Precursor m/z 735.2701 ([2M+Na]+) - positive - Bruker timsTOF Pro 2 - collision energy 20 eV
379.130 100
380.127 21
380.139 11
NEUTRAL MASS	356.1397
FORMULA	C17H17FN6O2
